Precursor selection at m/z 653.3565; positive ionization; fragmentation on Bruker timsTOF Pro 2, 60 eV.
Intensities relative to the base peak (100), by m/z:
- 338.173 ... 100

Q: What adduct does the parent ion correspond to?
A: [2M+Na]+
Q: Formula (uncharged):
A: C19H25NO3
Q: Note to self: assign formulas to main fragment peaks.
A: 338.173 C19H25NNaO3+
